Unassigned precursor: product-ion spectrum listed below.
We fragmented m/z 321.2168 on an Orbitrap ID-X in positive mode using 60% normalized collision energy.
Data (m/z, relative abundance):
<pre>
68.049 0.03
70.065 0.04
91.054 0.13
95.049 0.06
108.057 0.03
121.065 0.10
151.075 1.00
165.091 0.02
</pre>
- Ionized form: [M+H]+
- Assigned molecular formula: C18H28N2O3
- Tentative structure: COc1cc(CN2CCC(C(=O)NC(C)(C)C)C2)cc(OC)c1
- Identify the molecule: N-tert-butyl-1-[(3,5-dimethoxyphenyl)methyl]pyrrolidine-3-carboxamide
